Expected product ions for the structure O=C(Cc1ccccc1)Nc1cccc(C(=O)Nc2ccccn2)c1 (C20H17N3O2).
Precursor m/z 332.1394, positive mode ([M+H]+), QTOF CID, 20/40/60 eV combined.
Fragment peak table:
Intense [over 30%]: 238.0874 [C15H12NO2+]; 332.1402 [C20H18N3O2+]. Moderate [5 to 30%]: 91.0547 [C7H7+]; 96.0449; 165.0709; 167.0751; 180.0816 [C13H10N+]; 182.0975 [C13H12N+]; 184.0767. Faint [up to 5%]: 181.0890 [C13H11N+]; 192.0815 [C14H10N+]; 210.0921 [C14H12NO+].
